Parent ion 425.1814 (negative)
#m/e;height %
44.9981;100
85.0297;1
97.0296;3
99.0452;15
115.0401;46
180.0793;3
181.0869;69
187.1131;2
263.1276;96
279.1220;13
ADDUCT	[M+HCOO]-
CANDIDATE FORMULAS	C10H26F2N6O7 (+0.2 ppm), C20H28O7 (-0.8 ppm), C16H25ClN8O (-2.1 ppm), C21H29FO3S (+2.8 ppm), C19H26F2N4S (-3.8 ppm); 35 CHNOPSFCl formulas within 5 ppm
FORMULA	C20H28O7
SMILES	CC=C(C)C(=O)OC1C=C(CO)C(=O)C(OC(=O)C(C)=CCO)C1C(C)C
REPORTED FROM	Sphaeranthus confertifolius
INSTRUMENT	Orbitrap ID-X
COLLISION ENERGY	20% (normalized)
